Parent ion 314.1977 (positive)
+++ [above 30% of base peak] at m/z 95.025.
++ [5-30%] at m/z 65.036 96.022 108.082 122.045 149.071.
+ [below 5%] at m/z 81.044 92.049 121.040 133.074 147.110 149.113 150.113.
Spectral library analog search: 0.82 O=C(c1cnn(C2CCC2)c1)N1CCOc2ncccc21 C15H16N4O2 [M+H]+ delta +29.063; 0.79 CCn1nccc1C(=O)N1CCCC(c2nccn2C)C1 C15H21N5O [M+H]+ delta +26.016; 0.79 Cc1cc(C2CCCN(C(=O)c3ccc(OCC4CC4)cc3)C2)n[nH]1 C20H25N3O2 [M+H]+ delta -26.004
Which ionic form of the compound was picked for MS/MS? [M+H]+
Which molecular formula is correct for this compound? C17H23N5O
Which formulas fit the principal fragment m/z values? 121.040 C6H5N2O+; 95.025 C4H3N2O+; 92.049 C6H6N+; 81.044 C4H5N2+
What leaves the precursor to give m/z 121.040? C11H19N3
What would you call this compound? 4-[1-(1-cyclobutyl-1H-pyrazole-4-carbonyl)pyrrolidin-2-yl]-1,3-dimethyl-1H-pyrazole
Tentative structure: C(=O)(c1cnn(C2CCC2)c1)N1CCCC1c1cn(C)nc1C
Instrument: Bruker timsTOF Pro 2
Energy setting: 60 eV
CCS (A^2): 186.1
